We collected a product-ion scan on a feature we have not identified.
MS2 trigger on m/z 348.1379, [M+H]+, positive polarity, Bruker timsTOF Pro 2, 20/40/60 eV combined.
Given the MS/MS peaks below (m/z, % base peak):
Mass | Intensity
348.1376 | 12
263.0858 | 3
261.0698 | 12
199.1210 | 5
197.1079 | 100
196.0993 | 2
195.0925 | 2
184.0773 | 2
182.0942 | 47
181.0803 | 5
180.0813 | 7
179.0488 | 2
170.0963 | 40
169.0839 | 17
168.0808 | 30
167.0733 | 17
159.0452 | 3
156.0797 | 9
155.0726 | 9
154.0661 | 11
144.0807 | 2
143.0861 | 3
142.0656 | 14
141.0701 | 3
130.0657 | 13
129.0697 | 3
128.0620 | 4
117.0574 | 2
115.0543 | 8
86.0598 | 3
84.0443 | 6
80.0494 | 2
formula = C17H21N3O3S
name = 3-[1-(morpholine-4-sulfonyl)-1,2,3,6-tetrahydropyridin-4-yl]-1H-indole
smiles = N1(S(=O)(=O)N2CCOCC2)CC=C(c2c[nH]c3ccccc23)CC1
